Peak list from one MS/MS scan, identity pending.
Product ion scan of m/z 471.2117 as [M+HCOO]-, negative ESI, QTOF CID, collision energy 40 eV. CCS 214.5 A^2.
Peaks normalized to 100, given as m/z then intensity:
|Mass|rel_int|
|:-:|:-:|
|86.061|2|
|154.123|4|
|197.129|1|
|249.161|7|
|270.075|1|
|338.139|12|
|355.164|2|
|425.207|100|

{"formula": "C22H29F3N2O3", "smiles": "CC(C)C(=O)N1CCC(C(=O)NC2(c3cccc(C(F)(F)F)c3)CCOCC2)CC1"}
